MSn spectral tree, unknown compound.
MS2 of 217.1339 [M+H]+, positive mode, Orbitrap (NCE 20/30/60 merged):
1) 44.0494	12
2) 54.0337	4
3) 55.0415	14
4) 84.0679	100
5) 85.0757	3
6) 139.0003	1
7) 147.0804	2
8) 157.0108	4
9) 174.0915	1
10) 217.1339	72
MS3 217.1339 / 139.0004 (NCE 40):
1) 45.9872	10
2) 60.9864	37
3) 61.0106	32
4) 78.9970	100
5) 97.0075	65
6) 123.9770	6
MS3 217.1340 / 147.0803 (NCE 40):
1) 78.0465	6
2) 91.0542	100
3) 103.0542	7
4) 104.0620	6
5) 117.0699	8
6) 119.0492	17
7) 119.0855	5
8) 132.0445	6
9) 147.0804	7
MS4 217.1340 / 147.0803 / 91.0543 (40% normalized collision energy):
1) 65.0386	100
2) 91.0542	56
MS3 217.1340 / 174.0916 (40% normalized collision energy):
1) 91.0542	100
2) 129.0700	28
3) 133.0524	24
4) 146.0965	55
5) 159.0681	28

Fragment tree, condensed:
C13H17N2O+, minus C3H6N2 gives C10H11O+, minus C3H4O gives C7H7+
C13H17N2O+, minus C2H5N gives C11H12NO+
{"formula": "C13H16N2O", "class": "Phenol ethers", "smiles": "c1ccc(C2CC2)c(OCC2=NCCN2)c1", "name": "cirazoline"}
